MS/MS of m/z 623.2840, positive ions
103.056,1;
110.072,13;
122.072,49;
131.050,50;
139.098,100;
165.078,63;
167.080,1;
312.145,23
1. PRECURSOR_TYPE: [2M+H]+
2. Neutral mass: 311.1382
3. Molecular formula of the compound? C16H17N5O2
4. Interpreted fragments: 165.078 C7H9N4O+, 139.098 C6H11N4+, 131.050 C9H7O+
5. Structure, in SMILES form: O=C(NCc1cc2ccccc2o1)NCc1nnc2n1CCC2
6. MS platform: Bruker timsTOF Pro 2
7. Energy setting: 60 eV
8. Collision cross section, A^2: 233.2
